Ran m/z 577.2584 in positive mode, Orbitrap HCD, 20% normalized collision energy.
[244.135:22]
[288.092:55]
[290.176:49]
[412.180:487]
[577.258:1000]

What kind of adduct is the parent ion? [M+H]+. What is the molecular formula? C30H36N6O4S. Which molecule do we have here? IL-15-IN-1. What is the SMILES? CCOC(=O)c1cccc(NC(=O)CCCCCCCSc2nnc(Cc3nn(C)c(=O)c4ccccc34)n2C)c1.
